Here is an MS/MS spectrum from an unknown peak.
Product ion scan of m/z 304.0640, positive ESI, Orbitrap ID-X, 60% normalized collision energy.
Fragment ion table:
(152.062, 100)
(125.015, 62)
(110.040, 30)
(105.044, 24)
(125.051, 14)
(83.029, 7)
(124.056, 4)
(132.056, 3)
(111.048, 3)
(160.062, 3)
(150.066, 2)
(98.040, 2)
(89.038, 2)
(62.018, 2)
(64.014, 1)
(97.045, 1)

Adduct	[M+H]+
Neutral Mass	303.0575
Precursor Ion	C15H12ClFN3O+
Formula	C15H11ClFN3O
Groups	amide; benzene ring; pyrazole; aryl fluoride; aryl chloride
Smiles	O=C(Cc1cccc(Cl)c1)Nc1n[nH]c2cccc(F)c12
Name	EDJ-MED-c8e7a002-13
